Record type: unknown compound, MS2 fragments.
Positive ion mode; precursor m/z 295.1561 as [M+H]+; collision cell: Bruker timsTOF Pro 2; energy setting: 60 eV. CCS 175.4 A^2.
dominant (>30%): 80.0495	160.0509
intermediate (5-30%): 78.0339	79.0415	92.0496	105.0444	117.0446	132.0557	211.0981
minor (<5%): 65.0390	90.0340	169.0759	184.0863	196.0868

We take [M+H]+, so the intact neutral weighs 295.1561 - 1.0073 = 294.1488 Da.
Elemental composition C17H18N4O (+2.6 ppm, RDBE 11), picked from 21 formulas within 10 ppm.
My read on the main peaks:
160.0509 C8H6N3O+, loss of C9H13N
132.0557 C7H6N3+, loss of C10H13NO
105.0444 C6H5N2+, loss of C11H14N2O
80.0495 C5H6N+, loss of C12H13N3O
79.0415 C5H5N+, loss of C12H14N3O
The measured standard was N-(1-tert-butyl-1H-1,3-benzodiazol-2-yl)pyridine-4-carboxamide (C17H18N4O), SMILES CC(C)(C)n1c(NC(=O)c2ccncc2)nc2ccccc21.
